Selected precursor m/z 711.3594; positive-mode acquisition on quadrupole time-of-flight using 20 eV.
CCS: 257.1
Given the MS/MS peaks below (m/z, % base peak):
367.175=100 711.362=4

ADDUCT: [2M+Na]+
FORMULA: C18H24N4O3
FRAGMENTS: 367.175 C18H24N4NaO3+
